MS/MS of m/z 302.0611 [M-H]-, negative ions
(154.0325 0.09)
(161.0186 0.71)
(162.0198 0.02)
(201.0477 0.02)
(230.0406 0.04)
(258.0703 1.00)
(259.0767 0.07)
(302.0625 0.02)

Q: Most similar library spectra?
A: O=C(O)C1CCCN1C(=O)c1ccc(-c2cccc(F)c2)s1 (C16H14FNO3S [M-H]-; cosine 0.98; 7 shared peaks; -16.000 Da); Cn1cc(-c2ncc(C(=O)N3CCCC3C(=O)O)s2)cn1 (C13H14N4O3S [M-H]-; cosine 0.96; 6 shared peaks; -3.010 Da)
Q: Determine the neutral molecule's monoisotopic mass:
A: 303.0678
Q: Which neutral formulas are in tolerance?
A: C14H11ClFN5 (-1.1 ppm), C14H13N3O3S (+2.0 ppm), C11H17N3O3S2 (-9.1 ppm); 52 CHNOPSFCl formulas within 10 ppm
Q: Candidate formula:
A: C14H13N3O3S
Q: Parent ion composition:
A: C14H12N3O3S-
Q: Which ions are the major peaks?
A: 258.0703 C13H12N3OS-, 230.0406 C11H8N3OS-, 161.0186 C8H5N2S-
Q: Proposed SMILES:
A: O=C(O)C1CCCN1C(=O)c1cnc(-c2ccncc2)s1
Q: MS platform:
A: Bruker timsTOF Pro 2
Q: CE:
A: 20 eV
Q: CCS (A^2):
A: 172.7
